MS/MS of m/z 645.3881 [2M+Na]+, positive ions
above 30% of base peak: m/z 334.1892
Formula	C19H25N3O
Precursor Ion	C38H50N6NaO2+
Fragments	334.1892 C19H25N3NaO+
Instrument	Bruker timsTOF Pro 2
Collision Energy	60 eV
Ccs	251.2
